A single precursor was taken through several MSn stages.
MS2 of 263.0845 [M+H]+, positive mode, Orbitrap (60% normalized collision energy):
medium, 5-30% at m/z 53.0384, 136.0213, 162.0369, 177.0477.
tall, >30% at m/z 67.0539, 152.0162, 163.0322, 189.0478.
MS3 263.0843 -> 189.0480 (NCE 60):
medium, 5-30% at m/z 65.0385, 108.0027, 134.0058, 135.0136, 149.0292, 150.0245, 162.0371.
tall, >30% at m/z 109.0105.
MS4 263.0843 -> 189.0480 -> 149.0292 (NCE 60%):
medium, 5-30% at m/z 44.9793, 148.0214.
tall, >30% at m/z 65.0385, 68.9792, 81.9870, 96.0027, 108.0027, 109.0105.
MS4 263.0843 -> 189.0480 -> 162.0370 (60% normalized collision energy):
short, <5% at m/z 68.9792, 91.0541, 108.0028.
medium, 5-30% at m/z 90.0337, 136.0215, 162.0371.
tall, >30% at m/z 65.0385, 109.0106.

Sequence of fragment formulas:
C13H15N2O2S+ -(C3H6O2)-> C10H9N2S+ -(C2H2N)-> C8H7NS+
C13H15N2O2S+ -(C3H6O2)-> C10H9N2S+ -(CHN)-> C9H8NS+
1. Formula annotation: C13H14N2O2S
2. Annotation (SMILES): O=C(O)C1CCCN(c2nc3ccccc3s2)C1
